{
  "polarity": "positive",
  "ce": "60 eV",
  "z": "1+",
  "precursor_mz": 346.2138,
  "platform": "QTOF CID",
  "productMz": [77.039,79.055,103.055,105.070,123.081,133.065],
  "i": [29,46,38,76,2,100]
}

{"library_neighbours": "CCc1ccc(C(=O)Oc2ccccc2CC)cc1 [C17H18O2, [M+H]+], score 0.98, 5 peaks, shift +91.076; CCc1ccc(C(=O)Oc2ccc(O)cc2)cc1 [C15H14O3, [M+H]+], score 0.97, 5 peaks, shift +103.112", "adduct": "[M+H]+", "neutral_mass": "345.2052", "formula": "C19H27N3O3", "fragments": "133.065 C9H9O+, 105.070 C8H9+, 103.055 C8H7+, 79.055 C6H7+, 77.039 C6H5+", "groups": "amide; urea; benzene ring; piperazine", "smiles": "CCc1ccc(C(=O)N2CCN(C(=O)NCC3CCCO3)CC2)cc1"}
